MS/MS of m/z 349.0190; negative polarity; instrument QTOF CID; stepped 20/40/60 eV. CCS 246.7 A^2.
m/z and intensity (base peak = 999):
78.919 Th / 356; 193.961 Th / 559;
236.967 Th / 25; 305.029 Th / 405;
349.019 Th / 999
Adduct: [M-H]-
Neutral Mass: 350.0266
Precursor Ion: C15H14BrN2O3-
Fragments: 305.029 C14H14BrN2O-, 193.961 C8H5BrN-, 78.919 Br-
Neutral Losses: CO2 (carbon dioxide) to 305.029
Diagnostic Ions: 78.919 = bromide
Formula: C15H15BrN2O3
Rdbe: 9
Groups: carboxylic acid, amide, benzene ring, indole, pyrrolidine, aryl bromide
Smiles: Brc1c(C(=O)N2CCC(C)(C(=O)O)C2)[nH]c2ccccc12
